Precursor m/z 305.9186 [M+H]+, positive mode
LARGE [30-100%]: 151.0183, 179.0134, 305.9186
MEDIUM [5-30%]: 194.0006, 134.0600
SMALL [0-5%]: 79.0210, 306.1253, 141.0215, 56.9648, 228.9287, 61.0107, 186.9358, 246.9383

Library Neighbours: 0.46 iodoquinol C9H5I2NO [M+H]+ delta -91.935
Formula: C9H5ClINO
Precursor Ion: C9H6ClINO+
Fragments: 179.0134 C9H6ClNO+, 151.0183 C8H6ClN+, 141.0215 C9H3NO+
Smiles: Oc1c(I)cc(Cl)c2cccnc12
Name: clioquinol
Instrument: Orbitrap ID-X
Collision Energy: stepped or merged NCE 20/45/60
